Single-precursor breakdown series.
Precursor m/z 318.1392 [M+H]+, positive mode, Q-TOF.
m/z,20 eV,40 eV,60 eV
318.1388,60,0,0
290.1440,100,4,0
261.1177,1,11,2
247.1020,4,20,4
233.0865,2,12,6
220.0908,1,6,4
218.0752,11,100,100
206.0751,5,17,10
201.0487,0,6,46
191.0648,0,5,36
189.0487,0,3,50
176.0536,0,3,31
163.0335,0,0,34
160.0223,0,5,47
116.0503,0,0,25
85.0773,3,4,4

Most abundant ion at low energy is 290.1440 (C14H20N5S+); at high energy it is 218.0752 (C11H12N3S+).
1. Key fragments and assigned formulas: 290.1440 C14H20N5S+, 261.1177 C13H17N4S+, 247.1020 C12H15N4S+, 233.0865 C11H13N4S+, 218.0752 C11H12N3S+, 206.0751 C10H12N3S+, 201.0487 C11H9N2S+, 191.0648 C10H11N2S+
2. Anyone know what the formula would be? C15H19N5OS
3. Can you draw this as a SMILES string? Nc1nc(CN2CCNC(=O)C2)nc2sc3c(c12)CCCC3
4. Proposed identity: 4-({3-amino-8-thia-4,6-diazatricyclo[7.4.0.0,2,7]trideca-1(9),2,4,6-tetraen-5-yl}methyl)piperazin-2-one
